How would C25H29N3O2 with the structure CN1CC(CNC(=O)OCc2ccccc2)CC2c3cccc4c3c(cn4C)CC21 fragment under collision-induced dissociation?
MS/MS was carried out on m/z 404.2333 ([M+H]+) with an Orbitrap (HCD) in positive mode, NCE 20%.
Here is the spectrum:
404.234   100 | 91.054   16 | 312.172   6 |
313.179   3 | 360.244   3
